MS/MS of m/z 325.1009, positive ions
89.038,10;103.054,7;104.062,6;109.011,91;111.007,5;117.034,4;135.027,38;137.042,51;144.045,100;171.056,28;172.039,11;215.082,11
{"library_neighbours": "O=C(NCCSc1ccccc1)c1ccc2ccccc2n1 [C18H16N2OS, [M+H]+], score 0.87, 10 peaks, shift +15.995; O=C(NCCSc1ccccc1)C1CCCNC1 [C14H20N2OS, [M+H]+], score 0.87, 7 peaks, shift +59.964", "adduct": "[M+H]+", "formula": "C18H16N2O2S", "fragments": "215.082 C12H11N2O2+; 172.039 C10H6NO2+; 171.056 C10H7N2O+; 144.045 C9H6NO+; 137.042 C8H9S+; 135.027 C8H7S+; 109.011 C6H5S+", "smiles": "C(CSc1ccccc1)NC(=O)c1cc2ccccc2c(=O)[nH]1", "name": "1-oxo-N-[2-(phenylsulfanyl)ethyl]-1,2-dihydroisoquinoline-3-carboxamide", "instrument": "Bruker timsTOF Pro 2", "collision_energy": "40 eV", "ccs": "174.5"}
